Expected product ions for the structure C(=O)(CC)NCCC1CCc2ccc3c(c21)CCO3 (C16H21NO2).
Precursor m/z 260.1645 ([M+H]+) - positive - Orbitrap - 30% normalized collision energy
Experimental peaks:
| m/z | rel. int. | ion |
|---|---|---|
| 57.033 | 88 | C3H5O+ |
| 133.065 | 65 | C9H9O+ |
| 159.081 | 330 | C11H11O+ |
| 161.096 | 71 | C11H13O+ |
| 187.112 | 548 | C13H15O+ |
| 204.139 | 999 | C13H18NO+ |
| 260.165 | 44 | C16H22NO2+ |
